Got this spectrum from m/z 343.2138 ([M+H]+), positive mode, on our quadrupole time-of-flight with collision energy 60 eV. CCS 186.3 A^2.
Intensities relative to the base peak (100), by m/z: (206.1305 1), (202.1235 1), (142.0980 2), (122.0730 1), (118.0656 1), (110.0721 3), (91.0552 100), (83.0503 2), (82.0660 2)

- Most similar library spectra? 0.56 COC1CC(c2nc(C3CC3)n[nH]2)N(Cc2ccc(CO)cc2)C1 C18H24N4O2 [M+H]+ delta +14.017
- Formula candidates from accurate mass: C10H28FN8O2P (+2.4 ppm), C19H26N4O2 (+2.8 ppm), C24H26N2 (-9.0 ppm); 33 CHNOPSFCl formulas within 10 ppm
- Molecular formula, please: C19H26N4O2
- Assign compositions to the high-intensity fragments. 110.0721 C5H8N3+, 91.0552 C7H7+
- Functional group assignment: amide, methoxy, tertiary amine, benzene ring, pyrrolidine, pyrazole
- What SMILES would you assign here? COCCn1ccc(NC(=O)C2CN(Cc3ccccc3)CC2C)n1
- Library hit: (3S,4S)-1-benzyl-N-[1-(2-methoxyethyl)-1H-pyrazol-3-yl]-4-methylpyrrolidine-3-carboxamide
